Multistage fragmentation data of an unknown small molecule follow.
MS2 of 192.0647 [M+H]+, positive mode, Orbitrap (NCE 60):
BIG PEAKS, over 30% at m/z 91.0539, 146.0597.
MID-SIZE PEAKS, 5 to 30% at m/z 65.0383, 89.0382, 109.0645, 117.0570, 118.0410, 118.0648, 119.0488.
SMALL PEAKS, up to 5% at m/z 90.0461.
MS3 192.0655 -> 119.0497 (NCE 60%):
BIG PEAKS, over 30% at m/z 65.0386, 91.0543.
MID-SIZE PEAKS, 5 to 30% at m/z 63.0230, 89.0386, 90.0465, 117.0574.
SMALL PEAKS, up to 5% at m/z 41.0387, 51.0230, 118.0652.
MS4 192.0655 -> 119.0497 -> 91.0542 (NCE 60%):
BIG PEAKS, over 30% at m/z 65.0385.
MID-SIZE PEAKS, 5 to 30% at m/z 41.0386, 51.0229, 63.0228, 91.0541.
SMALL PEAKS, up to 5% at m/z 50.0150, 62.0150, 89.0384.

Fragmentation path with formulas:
C10H10NO3+ -(C2H3NO2)-> C8H7O+ -(CO)-> C7H7+
Q: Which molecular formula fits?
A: C10H9NO3
Q: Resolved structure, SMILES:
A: O=C(O)CN1Cc2ccccc2C1=O
